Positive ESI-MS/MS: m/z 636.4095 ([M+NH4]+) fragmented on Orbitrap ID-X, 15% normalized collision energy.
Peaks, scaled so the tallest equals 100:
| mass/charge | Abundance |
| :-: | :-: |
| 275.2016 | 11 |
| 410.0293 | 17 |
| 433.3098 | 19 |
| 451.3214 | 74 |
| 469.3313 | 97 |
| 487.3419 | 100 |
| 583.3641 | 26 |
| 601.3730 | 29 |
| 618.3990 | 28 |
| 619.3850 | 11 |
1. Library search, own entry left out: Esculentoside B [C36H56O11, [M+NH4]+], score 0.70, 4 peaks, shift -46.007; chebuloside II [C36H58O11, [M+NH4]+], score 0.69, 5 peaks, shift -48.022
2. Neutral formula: C35H54O9
3. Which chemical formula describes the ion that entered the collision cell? C35H58NO9+
4. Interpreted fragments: 601.3730 C35H53O8+; 583.3641 C35H51O7+; 487.3419 C30H47O5+; 469.3313 C30H45O4+; 451.3214 C30H43O3+
5. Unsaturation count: 9
6. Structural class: Cycloartanols and derivatives
7. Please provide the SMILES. CC1CC2OC3(OC2C(C)(C)O)C1C1(C)CCC24CC25CCC(OC2OCC(O)C(O)C2O)C(C)(C)C5CC=C4C1(C)C3O
8. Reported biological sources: Actaea simplex
